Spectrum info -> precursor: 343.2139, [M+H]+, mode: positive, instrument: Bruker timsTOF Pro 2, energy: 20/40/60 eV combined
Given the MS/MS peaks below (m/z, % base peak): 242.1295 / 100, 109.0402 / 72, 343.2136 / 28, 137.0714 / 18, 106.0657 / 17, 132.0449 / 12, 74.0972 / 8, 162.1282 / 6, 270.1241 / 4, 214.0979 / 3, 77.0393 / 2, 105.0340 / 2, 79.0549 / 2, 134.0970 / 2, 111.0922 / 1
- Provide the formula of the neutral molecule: C19H26N4O2
- What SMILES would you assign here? CCN(CC)C(=O)C(NC(=O)c1cc(C)nn1CC)c1ccccc1
